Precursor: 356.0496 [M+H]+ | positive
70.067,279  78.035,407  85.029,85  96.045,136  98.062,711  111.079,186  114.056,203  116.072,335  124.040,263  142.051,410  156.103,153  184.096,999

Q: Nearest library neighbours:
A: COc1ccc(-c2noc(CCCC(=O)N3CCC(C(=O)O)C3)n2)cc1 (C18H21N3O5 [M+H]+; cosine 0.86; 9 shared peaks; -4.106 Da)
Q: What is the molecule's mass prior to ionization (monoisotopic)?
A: 355.0419
Q: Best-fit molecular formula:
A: C15H18BrNO4
Q: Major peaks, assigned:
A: 184.096 C9H14NO3+; 142.051 C6H8NO3+; 124.040 C6H6NO2+; 116.072 C5H10NO2+; 114.056 C5H8NO2+; 98.062 C5H8NO+; 78.035 C5H4N+; 70.067 C4H8N+
Q: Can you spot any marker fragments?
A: 70.067 = pyrrolinium (proline/pyrrolidine immonium)
Q: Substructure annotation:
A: carboxylic acid, amide, benzene ring, pyrrolidine, aryl bromide
Q: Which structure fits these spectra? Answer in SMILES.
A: O=C(O)C1CCN(C(=O)CCCOc2ccccc2Br)C1
Q: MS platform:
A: Bruker timsTOF Pro 2
Q: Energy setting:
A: 60 eV
Q: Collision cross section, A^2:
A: 171.2
